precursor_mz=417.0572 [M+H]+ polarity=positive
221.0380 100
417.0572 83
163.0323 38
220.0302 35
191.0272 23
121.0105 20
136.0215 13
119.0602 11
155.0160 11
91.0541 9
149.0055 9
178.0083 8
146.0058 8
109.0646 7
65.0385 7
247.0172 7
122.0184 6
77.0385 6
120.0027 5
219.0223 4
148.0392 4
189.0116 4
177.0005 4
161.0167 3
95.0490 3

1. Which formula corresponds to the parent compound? C19H16N2O5S2
2. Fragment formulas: 221.0380 C10H9N2O2S+, 191.0272 C9H7N2OS+, 178.0083 C9H6O2S+, 163.0323 C8H7N2S+, 155.0160 C7H7O2S+, 149.0055 C8H5OS+, 121.0105 C7H5S+, 91.0541 C7H7+
3. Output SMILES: Cc1ccc(S(=O)(=O)CC(=O)Nc2nc(-c3ccc4c(c3)OCO4)cs2)cc1
4. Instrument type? Orbitrap ID-X, MSn scans merged into one pseudo-MS2
5. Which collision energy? merged NCE 20/40/45/60
